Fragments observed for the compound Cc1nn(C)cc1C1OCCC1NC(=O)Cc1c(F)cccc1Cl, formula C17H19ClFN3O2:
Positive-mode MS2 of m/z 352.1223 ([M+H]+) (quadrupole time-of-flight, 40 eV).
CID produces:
86.0605 ... 292 C4H8NO+; 97.0766 ... 58 C5H9N2+; 109.0766 ... 135; 123.0920 ... 92 C7H11N2+; 135.0925 ... 63; 137.0713 ... 86 C7H9N2O+; 143.0062 ... 999 C7H5ClF+; 147.0927 ... 96; 152.1189 ... 245; 164.1187 ... 351 C9H14N3+; 165.1028 ... 88; 182.1296 ... 331
CCS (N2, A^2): 179.4
